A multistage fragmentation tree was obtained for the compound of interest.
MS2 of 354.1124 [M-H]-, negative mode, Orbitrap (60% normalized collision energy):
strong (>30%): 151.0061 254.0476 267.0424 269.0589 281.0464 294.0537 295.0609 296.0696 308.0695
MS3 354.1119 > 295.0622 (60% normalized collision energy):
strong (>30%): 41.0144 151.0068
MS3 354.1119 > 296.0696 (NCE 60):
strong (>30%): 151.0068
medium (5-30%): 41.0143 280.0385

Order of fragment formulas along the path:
C18H17ClN5O- -(C3H6O)-> C15H11ClN5-
Q: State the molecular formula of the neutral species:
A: C18H18ClN5O
Q: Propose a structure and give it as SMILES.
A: OCCCNc1cc(-c2ccnc(Nc3cccc(Cl)c3)n2)ccn1
